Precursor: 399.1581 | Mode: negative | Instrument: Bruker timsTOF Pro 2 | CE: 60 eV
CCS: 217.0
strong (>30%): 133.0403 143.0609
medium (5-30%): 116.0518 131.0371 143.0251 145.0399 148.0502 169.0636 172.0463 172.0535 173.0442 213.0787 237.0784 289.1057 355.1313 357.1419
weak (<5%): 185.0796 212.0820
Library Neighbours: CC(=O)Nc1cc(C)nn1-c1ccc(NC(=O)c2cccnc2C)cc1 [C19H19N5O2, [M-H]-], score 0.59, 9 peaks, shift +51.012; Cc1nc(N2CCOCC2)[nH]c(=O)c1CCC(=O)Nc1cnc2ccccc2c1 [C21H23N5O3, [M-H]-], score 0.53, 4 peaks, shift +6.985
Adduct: [M-H]-
Neutral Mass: 400.1648
Formula: C22H20N6O2
Fragments: 289.1057 C17H13N4O-; 213.0787 C11H9N4O-; 143.0609 C9H7N2-
Smiles: CC(=O)Nc1cc(C)nn1-c1ccc(NC(=O)c2ccc(-n3cccn3)cc2)cc1
